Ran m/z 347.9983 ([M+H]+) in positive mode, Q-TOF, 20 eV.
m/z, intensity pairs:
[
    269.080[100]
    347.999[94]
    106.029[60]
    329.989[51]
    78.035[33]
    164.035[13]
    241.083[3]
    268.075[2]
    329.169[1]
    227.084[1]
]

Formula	C14H10BrN3O3
Name	N-(6-bromo-3-oxo-3,4-dihydro-2H-1,4-benzoxazin-7-yl)pyridine-2-carboxamide
Smiles	O=C1COc2cc(NC(=O)c3ccccn3)c(Br)cc2N1
